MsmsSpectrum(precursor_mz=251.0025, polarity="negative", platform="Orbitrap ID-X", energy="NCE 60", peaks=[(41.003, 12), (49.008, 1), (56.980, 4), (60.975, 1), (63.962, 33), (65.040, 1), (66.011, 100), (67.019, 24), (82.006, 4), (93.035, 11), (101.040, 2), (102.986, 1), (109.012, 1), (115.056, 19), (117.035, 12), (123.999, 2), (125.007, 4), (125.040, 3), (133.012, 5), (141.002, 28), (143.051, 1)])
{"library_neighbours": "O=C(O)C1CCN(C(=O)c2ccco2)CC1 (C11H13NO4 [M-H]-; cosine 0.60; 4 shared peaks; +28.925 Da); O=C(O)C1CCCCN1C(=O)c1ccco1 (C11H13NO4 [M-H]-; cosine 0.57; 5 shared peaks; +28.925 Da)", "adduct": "[M-H]-", "candidate_formulas": "C10H6FN2O3P (-0.9 ppm), C7H4F4N4S (+2.0 ppm), C11H8O5S (+2.1 ppm); 16 CHNOPSFCl formulas within 5 ppm", "formula": "C11H8O5S", "smiles": "O=C(O)c1ccoc1S(=O)(=O)c1ccccc1", "name": "2-(benzenesulfonyl)furan-3-carboxylic acid"}
